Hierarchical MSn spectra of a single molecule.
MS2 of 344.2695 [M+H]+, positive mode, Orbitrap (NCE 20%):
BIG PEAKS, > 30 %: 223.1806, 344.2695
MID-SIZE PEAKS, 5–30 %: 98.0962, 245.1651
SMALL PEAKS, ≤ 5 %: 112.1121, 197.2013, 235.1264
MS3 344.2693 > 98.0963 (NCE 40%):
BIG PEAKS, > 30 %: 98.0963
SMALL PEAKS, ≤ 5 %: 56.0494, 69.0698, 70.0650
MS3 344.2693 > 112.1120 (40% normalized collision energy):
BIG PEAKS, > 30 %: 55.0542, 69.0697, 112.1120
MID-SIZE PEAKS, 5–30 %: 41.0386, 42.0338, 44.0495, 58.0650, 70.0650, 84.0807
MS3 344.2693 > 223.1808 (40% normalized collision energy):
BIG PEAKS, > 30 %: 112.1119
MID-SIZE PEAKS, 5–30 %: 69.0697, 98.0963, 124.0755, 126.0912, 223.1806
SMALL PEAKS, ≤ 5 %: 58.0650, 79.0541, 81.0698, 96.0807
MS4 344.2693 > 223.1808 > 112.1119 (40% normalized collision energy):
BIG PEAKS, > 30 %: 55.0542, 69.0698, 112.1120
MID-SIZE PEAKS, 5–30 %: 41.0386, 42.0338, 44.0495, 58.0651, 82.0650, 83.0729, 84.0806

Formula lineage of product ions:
C21H34N3O+ -(C15H22N2O)-> C6H12N+
C21H34N3O+ -(C14H20N2O)-> C7H14N+
C21H34N3O+ -(C8H11N)-> C13H23N2O+ -(C6H9NO)-> C7H14N+
Composition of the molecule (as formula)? C21H33N3O. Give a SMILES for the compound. Cc1cccc(NC(=O)N2CCC(CN3CCCC(C)C3)CC2)c1C.
